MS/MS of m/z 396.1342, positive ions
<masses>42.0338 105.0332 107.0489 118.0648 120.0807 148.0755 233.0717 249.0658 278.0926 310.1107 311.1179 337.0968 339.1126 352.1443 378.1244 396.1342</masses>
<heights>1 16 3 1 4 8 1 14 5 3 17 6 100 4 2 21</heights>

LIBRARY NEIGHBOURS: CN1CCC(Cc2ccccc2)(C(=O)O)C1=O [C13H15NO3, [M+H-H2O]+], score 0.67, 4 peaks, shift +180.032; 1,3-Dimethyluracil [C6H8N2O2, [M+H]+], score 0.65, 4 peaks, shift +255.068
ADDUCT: [M+H]+
FORMULA: C24H17N3O3
PRECURSOR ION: C24H18N3O3+
FRAGMENTS: 339.1126 C22H15N2O2+; 311.1179 C21H15N2O+; 105.0332 C7H5O+
CLASS: Organoheterocyclic compounds / Pyrimidodiazepines
SMILES: CN1C(=O)c2ccccc2-n2c(nc3ccccc3c2=O)C12OC2c1ccccc1
INSTRUMENT: Orbitrap ID-X
COLLISION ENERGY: 20% (normalized)
